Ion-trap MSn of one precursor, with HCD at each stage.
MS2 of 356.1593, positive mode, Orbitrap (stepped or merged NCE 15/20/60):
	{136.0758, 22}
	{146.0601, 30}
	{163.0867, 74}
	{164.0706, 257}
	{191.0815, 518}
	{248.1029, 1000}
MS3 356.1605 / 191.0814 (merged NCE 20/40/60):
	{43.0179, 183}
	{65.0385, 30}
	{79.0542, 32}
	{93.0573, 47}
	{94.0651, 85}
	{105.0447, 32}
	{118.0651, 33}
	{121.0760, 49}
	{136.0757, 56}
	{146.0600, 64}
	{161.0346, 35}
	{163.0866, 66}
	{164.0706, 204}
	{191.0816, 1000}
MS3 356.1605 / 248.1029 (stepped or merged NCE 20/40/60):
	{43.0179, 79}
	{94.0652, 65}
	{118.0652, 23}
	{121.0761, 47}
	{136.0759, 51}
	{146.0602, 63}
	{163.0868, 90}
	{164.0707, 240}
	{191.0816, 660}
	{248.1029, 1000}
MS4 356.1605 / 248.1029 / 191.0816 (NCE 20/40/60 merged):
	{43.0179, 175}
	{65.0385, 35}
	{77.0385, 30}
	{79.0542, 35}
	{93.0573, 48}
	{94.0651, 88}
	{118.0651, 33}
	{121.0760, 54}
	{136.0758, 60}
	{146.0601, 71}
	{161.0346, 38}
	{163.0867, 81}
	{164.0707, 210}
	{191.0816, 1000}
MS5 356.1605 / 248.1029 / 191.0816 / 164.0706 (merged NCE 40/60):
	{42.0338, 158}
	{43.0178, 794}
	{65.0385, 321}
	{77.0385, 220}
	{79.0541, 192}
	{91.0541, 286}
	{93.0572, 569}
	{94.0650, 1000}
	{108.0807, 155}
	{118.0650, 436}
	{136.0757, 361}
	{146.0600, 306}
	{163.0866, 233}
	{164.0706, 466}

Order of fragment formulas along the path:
C19H22N3O4+, minus C9H11NO2 gives C10H11N2O2+
C19H22N3O4+, minus C7H8O gives C12H14N3O3+, minus C2H3NO gives C10H11N2O2+, minus CHN gives C9H10NO2+
ADDUCT	[M+H]+
FORMULA	C19H21N3O4
SMILES	COc1ccc(C2=C(C(C)=O)C(C)Nc3c2c(=O)n(C)c(=O)n3C)cc1
